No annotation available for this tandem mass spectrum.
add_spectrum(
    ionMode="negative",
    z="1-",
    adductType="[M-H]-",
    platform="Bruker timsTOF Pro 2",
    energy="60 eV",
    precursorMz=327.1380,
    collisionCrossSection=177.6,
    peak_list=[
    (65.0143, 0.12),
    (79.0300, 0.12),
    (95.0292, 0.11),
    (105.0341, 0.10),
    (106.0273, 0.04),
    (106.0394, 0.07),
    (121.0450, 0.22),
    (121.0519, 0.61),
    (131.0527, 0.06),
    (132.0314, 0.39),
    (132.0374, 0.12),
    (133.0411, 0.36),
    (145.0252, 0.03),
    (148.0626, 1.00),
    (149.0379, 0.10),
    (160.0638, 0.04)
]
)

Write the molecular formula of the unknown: C16H17FN6O. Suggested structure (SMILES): Cn1ncc2c(NCC(Cc3ccc(F)cc3)C(N)=O)ncnc21. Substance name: 2-[(4-fluorophenyl)methyl]-3-({1-methyl-1H-pyrazolo[3,4-d]pyrimidin-4-yl}amino)propanamide.
